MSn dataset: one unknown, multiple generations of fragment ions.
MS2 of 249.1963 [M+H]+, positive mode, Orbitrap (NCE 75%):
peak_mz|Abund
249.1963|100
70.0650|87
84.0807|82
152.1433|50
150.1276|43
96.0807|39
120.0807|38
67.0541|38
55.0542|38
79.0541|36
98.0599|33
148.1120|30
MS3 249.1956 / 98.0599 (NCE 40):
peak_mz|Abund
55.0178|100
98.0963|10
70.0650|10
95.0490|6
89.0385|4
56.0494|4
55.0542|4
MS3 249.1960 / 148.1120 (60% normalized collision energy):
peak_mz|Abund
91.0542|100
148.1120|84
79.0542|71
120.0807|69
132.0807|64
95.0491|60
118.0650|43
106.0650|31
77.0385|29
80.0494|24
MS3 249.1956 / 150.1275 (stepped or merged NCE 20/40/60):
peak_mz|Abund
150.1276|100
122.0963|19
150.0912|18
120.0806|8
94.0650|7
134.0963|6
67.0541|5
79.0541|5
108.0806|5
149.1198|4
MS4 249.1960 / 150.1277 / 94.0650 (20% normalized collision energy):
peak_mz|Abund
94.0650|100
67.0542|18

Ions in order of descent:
C15H25N2O+, minus C10H17N gives C5H8NO+
C15H25N2O+, minus C5H11NO gives C10H14N+
C15H25N2O+, minus C5H9NO gives C10H16N+, minus C4H8 gives C6H8N+
Which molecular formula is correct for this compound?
C15H24N2O
Inferred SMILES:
O=C1CCCC2C3CCCN4CCCC(CN12)C34
Putative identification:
Sophoridine
